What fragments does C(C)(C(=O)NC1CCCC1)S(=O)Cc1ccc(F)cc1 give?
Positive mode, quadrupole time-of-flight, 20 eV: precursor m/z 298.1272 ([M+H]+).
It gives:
74.0596:2 109.0451:100 140.1072:6 141.0172:13 141.1150:11 172.0796:4 298.1275:6
Collision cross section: 165.9
